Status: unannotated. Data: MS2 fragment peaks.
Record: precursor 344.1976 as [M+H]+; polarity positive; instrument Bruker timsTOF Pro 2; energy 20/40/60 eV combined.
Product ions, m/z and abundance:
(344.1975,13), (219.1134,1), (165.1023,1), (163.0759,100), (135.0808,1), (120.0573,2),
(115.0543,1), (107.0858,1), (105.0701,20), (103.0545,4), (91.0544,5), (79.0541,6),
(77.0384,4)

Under [M+H]+, neutral M equals 344.1976 - 1.0073 = 343.1903 Da.
Formula: C19H25N3O3, +2.1 ppm, RDBE 9 (one of 40 candidates at 10 ppm).
Annotated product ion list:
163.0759 C10H11O2+, loss of C9H15N3O
105.0701 C8H9+, loss of C11H17N3O3
103.0545 C8H7+, loss of C11H19N3O3
91.0544 C7H7+, loss of C12H19N3O3
79.0541 C6H7+, loss of C13H19N3O3
77.0384 C6H5+, loss of C13H21N3O3; phenyl
Likely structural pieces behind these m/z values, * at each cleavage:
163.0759 *C(=O)c1cc(C)c(OC)c(C)c1
105.0701 *c1cc(C)c(*)c(C)c1
103.0545 *c1cc(C)c(*)c(C)c1
79.0541 *CC1CCC(*)C1
Record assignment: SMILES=n1nc(CC2CCC(NC(=O)c3cc(C)c(OC)c(C)c3)C2)oc1C; formula=C19H25N3O3
